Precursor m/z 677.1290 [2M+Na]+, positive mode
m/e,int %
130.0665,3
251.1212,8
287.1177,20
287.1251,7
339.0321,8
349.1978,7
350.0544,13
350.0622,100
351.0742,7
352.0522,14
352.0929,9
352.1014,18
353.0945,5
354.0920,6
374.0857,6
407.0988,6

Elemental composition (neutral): C13H17N3O3S2
Deduce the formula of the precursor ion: C26H34N6NaO6S4+
Structure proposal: c1cc(CS(=O)(=O)c2nnc(NCCC)s2)cc(OC)c1
Instrument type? Bruker timsTOF Pro 2
CE: 20/40/60 eV combined
CCS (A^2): 246.0
